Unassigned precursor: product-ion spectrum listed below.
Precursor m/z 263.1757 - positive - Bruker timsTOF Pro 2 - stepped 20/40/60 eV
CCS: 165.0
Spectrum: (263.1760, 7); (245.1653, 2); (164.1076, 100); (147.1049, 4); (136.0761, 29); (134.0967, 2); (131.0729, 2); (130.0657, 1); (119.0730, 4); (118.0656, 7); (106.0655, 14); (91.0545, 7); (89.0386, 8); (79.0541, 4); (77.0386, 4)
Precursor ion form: [M+H]+
Chemical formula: C15H22N2O2
Which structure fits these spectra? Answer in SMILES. CCN(CC(=O)N(C)C1CC1)c1cccc(CO)c1
